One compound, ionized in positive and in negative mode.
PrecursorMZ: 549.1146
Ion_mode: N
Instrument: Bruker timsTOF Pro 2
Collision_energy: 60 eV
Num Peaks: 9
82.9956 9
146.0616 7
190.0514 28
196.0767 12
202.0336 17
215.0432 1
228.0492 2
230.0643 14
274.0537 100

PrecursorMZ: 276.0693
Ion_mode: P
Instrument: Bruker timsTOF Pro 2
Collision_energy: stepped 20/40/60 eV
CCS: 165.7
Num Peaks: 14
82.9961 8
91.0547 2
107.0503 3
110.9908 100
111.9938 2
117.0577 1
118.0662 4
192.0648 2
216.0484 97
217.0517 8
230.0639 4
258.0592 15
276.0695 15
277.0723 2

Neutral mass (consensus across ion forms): 275.0609 from 549.1146 as [2M-H]-; 275.0620 from 276.0693 as [M+H]+
- Which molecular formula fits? C14H13NO3S
- Main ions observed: from the [M+H]+ precursor, 258.0592 C14H12NO2S+, 230.0639 C13H12NOS+, 216.0484 C12H10NOS+, 110.9908 C5H3OS+, 82.9961 C4H3S+
- Molecular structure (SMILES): O=C(O)CCc1ccc(NC(=O)c2ccsc2)cc1
- Assigned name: 3-[4-(thiophene-3-amido)phenyl]propanoic acid
